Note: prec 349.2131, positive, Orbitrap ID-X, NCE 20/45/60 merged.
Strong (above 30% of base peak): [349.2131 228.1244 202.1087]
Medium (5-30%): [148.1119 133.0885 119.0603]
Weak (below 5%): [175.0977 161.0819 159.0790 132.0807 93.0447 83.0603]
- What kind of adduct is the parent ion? [M+H]+
- Which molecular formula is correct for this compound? C20H24N6
- Inferred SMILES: Cc1cnn(-c2cc(N3CCN(c4cccc(C)c4C)CC3)ncn2)c1
